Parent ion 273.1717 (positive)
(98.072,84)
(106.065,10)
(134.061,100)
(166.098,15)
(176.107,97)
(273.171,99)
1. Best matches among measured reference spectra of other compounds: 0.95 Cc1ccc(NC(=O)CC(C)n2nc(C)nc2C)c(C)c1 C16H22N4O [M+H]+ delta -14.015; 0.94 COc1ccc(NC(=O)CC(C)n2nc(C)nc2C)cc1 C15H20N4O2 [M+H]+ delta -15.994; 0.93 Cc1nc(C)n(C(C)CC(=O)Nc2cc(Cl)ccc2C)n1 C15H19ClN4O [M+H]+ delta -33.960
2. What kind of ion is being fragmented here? [M+H]+
3. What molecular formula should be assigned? C15H20N4O
4. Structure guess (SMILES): Cc1ccc(NC(=O)CC(C)n2nc(C)nc2C)cc1
5. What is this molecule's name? 3-(3,5-dimethyl-1H-1,2,4-triazol-1-yl)-N-(4-methylphenyl)butanamide
6. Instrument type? Bruker timsTOF Pro 2
7. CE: 20 eV
8. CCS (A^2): 170.6
